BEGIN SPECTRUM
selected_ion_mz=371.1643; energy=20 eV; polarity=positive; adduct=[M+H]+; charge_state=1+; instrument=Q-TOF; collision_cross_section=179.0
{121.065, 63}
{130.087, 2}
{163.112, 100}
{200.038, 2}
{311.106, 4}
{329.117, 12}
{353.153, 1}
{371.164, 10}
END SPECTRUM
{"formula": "C17H26N2O5S", "groups": "carboxylic acid; sulfonamide; benzene ring; piperidine", "smiles": "c1cc(CCNS(=O)(=O)N2CCC(C(=O)O)CC2)ccc1OC(C)C"}
